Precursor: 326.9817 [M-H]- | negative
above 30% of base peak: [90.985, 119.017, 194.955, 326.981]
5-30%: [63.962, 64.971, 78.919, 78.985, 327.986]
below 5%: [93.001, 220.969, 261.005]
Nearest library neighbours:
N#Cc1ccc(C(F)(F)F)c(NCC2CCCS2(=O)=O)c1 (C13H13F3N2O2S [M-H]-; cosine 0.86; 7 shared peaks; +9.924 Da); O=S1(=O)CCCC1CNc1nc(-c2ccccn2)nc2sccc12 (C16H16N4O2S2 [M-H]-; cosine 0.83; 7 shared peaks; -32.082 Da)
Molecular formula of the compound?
C12H13BrN2O2S
Major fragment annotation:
194.955 C7H4BrN2-, 119.017 C4H7O2S-, 90.985 C2H3O2S-, 78.919 Br-, 63.962 O2S-
Proposed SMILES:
N#Cc1cc(Br)ccc1NCC1CCCS1(=O)=O
Which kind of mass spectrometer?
Bruker timsTOF Pro 2
Energy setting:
stepped 20/40/60 eV
Collision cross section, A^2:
162.6
